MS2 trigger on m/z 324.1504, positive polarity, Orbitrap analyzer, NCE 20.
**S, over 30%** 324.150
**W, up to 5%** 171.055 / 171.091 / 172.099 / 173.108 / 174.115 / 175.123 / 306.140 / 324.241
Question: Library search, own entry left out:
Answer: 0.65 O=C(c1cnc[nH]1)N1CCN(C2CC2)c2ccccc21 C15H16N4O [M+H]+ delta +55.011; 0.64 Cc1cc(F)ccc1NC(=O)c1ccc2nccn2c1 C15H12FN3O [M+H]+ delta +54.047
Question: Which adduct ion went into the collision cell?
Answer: [M+H]+
Question: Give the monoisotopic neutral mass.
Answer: 323.1434
Question: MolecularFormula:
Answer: C19H18FN3O
Question: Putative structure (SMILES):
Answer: N#Cc1ccc(C(=O)Nc2ccccc2N2CCCCC2)c(F)c1
